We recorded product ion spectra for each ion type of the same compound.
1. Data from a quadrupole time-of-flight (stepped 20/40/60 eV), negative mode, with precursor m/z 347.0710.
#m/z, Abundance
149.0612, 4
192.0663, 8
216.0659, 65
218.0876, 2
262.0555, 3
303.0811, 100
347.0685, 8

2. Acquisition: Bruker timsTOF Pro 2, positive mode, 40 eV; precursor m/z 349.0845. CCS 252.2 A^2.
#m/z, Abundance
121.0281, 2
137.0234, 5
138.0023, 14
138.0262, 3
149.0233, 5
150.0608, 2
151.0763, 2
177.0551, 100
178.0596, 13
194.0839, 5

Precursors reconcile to 348.0783 from 347.0710 as [M-H]-; 348.0772 from 349.0845 as [M+H]+.
So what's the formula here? C16H16N2O5S. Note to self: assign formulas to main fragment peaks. from the [M+H]+ precursor, 177.0551 C10H9O3+; 149.0233 C8H5O3+; 138.0023 C6H4NOS+; 137.0234 C7H5O3+. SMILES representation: O=C(NCCc1nc(C(=O)O)cs1)c1ccc2c(c1)OCCCO2.
